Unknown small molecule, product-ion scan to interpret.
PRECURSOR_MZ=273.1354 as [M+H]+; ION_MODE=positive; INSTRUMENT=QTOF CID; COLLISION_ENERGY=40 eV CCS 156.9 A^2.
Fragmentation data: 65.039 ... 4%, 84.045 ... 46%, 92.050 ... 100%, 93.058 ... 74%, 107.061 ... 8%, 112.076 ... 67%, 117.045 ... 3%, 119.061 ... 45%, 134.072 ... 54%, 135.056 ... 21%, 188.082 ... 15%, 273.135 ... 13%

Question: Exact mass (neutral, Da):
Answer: 272.1273
Question: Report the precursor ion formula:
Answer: C14H17N4O2+
Question: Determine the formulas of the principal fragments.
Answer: 112.076 C6H10NO+, 93.058 C6H7N+, 92.050 C6H6N+
Question: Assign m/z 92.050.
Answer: C6H6N+
Question: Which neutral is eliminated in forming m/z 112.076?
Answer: C8H7N3O
Question: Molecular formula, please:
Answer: C14H16N4O2
Question: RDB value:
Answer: 9
Question: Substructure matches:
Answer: lactam, pyridine
Question: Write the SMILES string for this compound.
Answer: CCN1CC(c2nc(Cc3cccnc3)no2)CC1=O
